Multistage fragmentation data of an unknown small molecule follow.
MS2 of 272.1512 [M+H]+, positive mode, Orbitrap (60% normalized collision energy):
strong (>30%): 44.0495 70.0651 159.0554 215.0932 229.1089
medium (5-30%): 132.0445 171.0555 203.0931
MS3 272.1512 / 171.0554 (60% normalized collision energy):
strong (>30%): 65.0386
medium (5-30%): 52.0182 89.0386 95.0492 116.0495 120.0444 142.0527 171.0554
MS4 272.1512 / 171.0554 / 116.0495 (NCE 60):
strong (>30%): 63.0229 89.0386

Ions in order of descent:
C14H18N5O+, minus C4H11N3 gives C10H7N2O+, minus C2HNO gives C8H6N+
Q: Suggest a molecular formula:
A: C14H17N5O
Q: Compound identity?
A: SMARCA-BD ligand 1 for Protac
Q: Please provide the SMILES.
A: n1nc(N)c(N2CCNCC2)cc1-c1ccccc1O
